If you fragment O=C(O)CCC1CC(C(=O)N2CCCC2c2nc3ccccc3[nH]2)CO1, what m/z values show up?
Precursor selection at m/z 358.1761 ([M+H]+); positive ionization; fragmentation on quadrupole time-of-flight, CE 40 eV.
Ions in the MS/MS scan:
#ProductMz	Relative	assignment
171.0924	100	C11H11N2+
119.0612	36	C7H7N2+
271.1072	15	C15H15N2O3+
340.1671	9	C19H22N3O3+
70.0654	7	C4H8N+
156.0688	6	C10H8N2+
322.1542	5	C19H20N3O2+
253.0975	5	C15H13N2O2+
294.1614	5	C18H20N3O+
188.1189	5	C11H14N3+
125.0606	5	C7H9O2+
81.0334	4	C5H5O+
225.1019	4	C14H13N2O+
214.0988	4	C12H12N3O+
169.0767	3	C11H9N2+
173.0713	2
CCS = 179.3
